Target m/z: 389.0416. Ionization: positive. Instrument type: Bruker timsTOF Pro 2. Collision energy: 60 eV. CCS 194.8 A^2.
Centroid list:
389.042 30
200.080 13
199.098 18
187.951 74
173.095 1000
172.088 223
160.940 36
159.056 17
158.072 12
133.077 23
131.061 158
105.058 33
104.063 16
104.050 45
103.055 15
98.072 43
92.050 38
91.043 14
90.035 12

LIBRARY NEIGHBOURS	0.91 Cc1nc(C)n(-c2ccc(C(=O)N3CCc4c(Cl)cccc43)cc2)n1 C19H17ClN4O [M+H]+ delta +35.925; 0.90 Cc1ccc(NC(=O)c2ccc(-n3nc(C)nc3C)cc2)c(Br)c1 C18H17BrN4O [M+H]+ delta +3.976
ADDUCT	[M+H]+
FORMULA	C17H14BrFN4O
FRAGMENTS	187.951 C6H4BrFN+; 98.072 C4H8N3+
GROUPS	amide; benzene ring; aryl fluoride; aryl bromide
SMILES	Cc1nc(C)n(-c2ccc(C(=O)Nc3ccc(Br)cc3F)cc2)n1
